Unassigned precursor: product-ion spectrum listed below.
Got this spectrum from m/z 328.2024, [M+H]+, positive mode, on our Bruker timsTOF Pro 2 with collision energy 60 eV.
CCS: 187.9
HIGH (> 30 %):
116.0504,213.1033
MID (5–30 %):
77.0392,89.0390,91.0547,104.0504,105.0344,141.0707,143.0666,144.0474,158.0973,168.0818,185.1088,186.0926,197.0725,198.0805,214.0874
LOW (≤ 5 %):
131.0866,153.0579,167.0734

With [M+H]+ as the ion type, we get M = 328.2024 - 1.0073 = 327.1951.
Mass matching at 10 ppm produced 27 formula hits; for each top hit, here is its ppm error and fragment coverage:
C12H25N9S -0.7 ppm, 64%
C19H25N3O2 +1.4 ppm, 90%
C12H22FN9O +6.1 ppm, 82%
C15H21N9 +9.6 ppm, 81%
best_formula=C19H25N3O2 ppm_error=+1.4 rdbe=9
Here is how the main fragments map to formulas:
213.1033 C13H13N2O+, loss of C6H13NO
198.0805 C12H10N2O+, loss of C7H16NO
186.0926 C12H12NO+, loss of C7H14N2O
185.1088 C12H13N2+, loss of C7H13NO2
168.0818 C12H10N+, loss of C7H16N2O2
158.0973 C11H12N+, loss of C8H14N2O2
144.0474 C9H6NO+, loss of C10H20N2O
116.0504 C8H6N+, loss of C11H20N2O2
77.0392 C6H5+, loss of C13H21N3O2; phenyl
Candidate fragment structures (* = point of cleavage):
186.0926 *c1nc(-c2ccccc2)oc1C(C)C
144.0474 *c1nc(-c2ccccc2)oc1*
77.0392 *c1ccccc1
Our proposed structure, C1N(C(=O)c2nc(-c3ccccc3)oc2C(C)C)CCNC1(C)C, matches the formula C19H25N3O2.
